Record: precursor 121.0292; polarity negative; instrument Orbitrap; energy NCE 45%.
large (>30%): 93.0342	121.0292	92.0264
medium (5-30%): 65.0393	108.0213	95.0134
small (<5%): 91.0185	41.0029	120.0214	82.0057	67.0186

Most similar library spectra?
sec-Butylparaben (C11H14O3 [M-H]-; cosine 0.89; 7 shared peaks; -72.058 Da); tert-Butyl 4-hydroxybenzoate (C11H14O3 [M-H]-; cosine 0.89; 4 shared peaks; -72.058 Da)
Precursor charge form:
[M-H]-
Neutral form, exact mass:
122.0368
Formula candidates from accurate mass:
C7H6O2 (-2.5 ppm), C2H7ClN4 (+4.5 ppm)
Which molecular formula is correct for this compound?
C7H6O2
Chemical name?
3-hydroxybenzaldehyde
Identify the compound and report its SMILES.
c1c(O)cccc1C=O
